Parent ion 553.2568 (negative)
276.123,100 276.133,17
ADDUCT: [2M-H]-
NEUTRAL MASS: 277.1314
FORMULA: C15H19NO4
INSTRUMENT: Bruker timsTOF Pro 2
COLLISION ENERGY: 20 eV
CCS: 242.5
